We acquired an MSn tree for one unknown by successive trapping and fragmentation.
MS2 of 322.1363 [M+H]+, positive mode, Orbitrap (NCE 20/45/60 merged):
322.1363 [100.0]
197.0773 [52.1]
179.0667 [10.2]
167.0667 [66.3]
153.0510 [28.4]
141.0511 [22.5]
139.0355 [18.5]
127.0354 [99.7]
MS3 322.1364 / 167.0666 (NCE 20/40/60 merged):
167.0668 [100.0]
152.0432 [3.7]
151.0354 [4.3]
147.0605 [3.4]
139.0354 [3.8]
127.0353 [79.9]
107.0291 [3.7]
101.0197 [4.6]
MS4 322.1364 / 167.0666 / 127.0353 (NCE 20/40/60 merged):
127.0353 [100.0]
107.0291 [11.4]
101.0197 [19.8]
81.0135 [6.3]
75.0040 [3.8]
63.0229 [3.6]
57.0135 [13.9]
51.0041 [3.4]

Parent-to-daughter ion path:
C16H18F2N3O2+, minus C6H9N3O2 gives C10H9F2+, minus C3H4 gives C7H5F2+
Suggest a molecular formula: C16H17F2N3O2. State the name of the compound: 4-(2,4-difluorophenyl)-N-(1-methyl-1H-pyrazol-4-yl)oxane-4-carboxamide. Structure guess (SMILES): Cn1cc(NC(=O)C2(c3ccc(F)cc3F)CCOCC2)cn1.
